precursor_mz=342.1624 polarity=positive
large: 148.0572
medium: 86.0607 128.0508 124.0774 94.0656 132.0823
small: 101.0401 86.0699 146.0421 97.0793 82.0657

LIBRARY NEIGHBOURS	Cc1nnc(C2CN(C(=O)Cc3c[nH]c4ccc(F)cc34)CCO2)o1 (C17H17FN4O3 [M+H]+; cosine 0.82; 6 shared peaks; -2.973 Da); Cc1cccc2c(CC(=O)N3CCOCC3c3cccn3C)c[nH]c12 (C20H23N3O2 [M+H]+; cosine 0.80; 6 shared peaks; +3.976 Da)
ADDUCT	[M+H]+
FORMULA	C19H20FN3O2
SMILES	Cn1cccc1C1COCCN1C(=O)Cc1c[nH]c2cc(F)ccc12
INSTRUMENT	Bruker timsTOF Pro 2
COLLISION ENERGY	60 eV
CCS	268.9
